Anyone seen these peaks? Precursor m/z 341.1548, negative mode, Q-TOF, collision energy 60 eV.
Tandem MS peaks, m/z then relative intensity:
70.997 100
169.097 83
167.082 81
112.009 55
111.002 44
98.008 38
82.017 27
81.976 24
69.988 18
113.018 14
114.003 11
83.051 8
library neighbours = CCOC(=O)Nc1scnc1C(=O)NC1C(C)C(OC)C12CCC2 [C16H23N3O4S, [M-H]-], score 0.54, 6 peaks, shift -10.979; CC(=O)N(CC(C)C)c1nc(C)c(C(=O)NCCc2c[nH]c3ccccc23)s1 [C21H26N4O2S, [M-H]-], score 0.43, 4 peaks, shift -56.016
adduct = [M-H]-
candidate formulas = C16H24ClFN4O (-0.6 ppm), C16H26N2O4S (+2.2 ppm), C14H25F3N2O2S (+9.3 ppm); 56 CHNOPSFCl formulas within 10 ppm
formula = C16H26N2O4S
precursor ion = C16H25N2O4S-
smiles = Cc1nc(NCC(O)C2CCOCC2)sc1C(=O)OC(C)(C)C
